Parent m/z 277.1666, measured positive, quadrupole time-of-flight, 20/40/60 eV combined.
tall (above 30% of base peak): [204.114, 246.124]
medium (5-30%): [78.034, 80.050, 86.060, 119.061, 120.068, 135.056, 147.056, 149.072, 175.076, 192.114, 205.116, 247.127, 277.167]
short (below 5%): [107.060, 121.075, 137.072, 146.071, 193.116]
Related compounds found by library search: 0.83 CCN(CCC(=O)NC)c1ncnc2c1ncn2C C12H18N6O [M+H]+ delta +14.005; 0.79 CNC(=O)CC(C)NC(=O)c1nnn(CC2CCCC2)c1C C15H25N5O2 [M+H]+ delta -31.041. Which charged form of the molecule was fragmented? [M+H]+. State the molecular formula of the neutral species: C14H20N4O2. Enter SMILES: C=CCNC(=O)c1ccc(N(C)CCC(=O)NC)nc1.
